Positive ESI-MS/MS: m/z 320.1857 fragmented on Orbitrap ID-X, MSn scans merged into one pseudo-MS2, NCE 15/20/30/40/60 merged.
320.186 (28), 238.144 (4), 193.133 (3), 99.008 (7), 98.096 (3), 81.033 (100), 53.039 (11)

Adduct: [M+H]+
Candidate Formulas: C18H25NO4 (+0.2 ppm), C13H26ClN5O2 (+2.9 ppm), C15H26FNO5 (-3.4 ppm), C11H22F5N5 (-3.5 ppm), C19H21N5 (-4.0 ppm); 11 CHNOPSFCl formulas within 5 ppm
Formula: C18H25NO4
Fragments: 238.144 C13H20NO3+; 81.033 C5H5O+; 53.039 C4H5+
Smiles: CCCOC(=O)C1C2C=CC3(CN(C4CCCCC4)C(=O)C13)O2
Name: propyl 2-cyclohexyl-1-oxo-1,2,3,6,7,7a-hexahydro-3a,6-epoxyisoindole-7-carboxylate
